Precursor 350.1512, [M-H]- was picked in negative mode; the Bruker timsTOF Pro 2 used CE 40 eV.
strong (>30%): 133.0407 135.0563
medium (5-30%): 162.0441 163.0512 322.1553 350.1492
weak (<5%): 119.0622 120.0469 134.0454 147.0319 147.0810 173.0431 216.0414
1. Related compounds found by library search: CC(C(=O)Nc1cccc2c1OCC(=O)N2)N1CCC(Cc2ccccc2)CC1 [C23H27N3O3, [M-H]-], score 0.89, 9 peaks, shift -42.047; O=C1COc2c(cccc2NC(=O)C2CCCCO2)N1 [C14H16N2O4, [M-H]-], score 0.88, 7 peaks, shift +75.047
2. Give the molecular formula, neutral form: C20H21N3O3
3. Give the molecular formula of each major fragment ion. 322.1553 C19H20N3O2-; 163.0512 C8H7N2O2-; 162.0441 C8H6N2O2-; 135.0563 C7H7N2O-; 133.0407 C7H5N2O-
4. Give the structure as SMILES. c12ccccc1CN(C(C)C(=O)Nc1cccc3c1OCC(=O)N3)CC2
